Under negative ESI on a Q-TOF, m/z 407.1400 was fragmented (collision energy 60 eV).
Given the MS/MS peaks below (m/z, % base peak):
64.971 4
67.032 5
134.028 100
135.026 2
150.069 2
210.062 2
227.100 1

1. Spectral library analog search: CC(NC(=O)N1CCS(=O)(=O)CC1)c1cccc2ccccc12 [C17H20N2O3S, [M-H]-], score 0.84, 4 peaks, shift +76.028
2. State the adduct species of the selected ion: [M+HCOO]-
3. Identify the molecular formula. C17H22N4O3S
4. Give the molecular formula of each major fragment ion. 134.028 C4H8NO2S-; 67.032 C3H3N2-; 64.971 HO2S-
5. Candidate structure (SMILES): c1c(C(=O)NCCCn2ccnc2)cccc1S(=O)(=O)N1CCCC1
6. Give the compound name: N-[3-(1H-imidazol-1-yl)propyl]-3-(pyrrolidine-1-sulfonyl)benzamide
